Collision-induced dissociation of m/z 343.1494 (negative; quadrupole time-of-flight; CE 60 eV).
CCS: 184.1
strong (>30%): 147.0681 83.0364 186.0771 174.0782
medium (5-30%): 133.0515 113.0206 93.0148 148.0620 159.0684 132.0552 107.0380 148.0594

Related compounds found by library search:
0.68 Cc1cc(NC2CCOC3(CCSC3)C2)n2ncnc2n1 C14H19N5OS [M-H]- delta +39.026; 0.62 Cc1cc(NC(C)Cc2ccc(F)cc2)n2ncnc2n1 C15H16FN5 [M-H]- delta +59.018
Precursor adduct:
[M-H]-
MolecularFormula:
C17H18F2N6
Going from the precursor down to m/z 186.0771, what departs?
C8H9F2N
Substructure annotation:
tertiary amine, benzene ring, pyrrolidine, pyrimidine, aryl fluoride
Can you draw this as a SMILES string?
Cc1cc(NC2CCN(C)C2c2ccc(F)c(F)c2)n2ncnc2n1
